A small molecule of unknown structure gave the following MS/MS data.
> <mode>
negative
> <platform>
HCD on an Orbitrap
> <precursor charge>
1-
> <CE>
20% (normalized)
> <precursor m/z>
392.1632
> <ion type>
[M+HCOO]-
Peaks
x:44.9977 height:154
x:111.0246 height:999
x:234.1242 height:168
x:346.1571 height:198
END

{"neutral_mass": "347.1645", "neutral_losses": "CH2O2 (formic acid from the adduct) to 346.1571", "formula": "C18H22FN3O3", "rdbe": "9", "name": "rac-3-(2-fluorophenoxy)-N-[(1R,2R)-2-hydroxy-4-[(1H-imidazol-1-yl)methyl]cyclopentyl]propanamide", "smiles": "O=C(CCOc1ccccc1F)NC1CC(Cn2ccnc2)CC1O"}
